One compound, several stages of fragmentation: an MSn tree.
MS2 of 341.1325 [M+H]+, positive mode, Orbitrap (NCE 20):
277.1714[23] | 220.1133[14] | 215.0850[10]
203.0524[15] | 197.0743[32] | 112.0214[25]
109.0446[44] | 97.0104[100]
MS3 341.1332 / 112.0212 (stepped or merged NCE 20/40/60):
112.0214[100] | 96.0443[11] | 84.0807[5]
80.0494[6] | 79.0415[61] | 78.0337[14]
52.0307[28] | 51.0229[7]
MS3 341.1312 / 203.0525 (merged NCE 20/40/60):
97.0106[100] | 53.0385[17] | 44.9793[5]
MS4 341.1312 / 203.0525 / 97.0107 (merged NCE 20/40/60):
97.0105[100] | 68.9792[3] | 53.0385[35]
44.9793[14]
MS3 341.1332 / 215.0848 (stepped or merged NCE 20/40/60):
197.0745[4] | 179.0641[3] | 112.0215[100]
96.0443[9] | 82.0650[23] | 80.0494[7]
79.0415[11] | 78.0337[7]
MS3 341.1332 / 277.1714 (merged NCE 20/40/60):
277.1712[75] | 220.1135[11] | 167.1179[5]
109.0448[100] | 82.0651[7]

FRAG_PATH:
C16H22FN2O3S+, minus C11H16FNO3 gives C5H6NS+
C16H22FN2O3S+, minus C7H7FO gives C9H15N2O2S+
Question: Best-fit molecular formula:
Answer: C16H21FN2O3S
Question: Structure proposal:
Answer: O=C(NC1CC1)C1CCN(S(=O)(=O)Cc2ccc(F)cc2)CC1
